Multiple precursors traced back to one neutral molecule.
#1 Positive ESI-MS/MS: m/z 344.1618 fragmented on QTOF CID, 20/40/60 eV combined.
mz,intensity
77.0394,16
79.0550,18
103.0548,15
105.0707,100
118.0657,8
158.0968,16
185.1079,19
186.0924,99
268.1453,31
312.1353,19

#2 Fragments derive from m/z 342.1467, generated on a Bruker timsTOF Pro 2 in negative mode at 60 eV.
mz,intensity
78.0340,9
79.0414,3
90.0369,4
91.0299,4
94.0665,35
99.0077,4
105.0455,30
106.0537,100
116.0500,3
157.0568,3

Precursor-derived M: 343.1545 from 344.1618 as [M+H]+, 343.1540 from 342.1467 as [M-H]-.
- Molecular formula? C18H21N3O4
- Fragment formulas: from the [M+H]+ precursor, 312.1353 C17H18N3O3+, 268.1453 C16H18N3O+, 186.0924 C12H12NO+, 105.0707 C8H9+, 79.0550 C6H7+
- Compound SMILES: COCc1cccc(CN2C(=O)CC(C(=O)O)C2c2cnn(C)c2)c1
